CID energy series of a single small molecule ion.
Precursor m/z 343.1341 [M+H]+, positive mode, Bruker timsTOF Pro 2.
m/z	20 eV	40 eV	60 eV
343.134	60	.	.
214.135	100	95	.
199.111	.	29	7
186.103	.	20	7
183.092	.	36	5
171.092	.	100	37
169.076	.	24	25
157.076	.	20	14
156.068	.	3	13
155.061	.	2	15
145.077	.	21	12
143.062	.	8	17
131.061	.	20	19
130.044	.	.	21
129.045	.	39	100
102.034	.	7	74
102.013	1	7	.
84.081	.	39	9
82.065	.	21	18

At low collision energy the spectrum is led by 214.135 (C13H16N3+); at high energy, 129.045 (C8H5N2+) takes over.
formula: C16H18N6OS
smiles: N#Cc1ccc(N2CCCN(CC(=O)Nc3nncs3)CC2)cc1
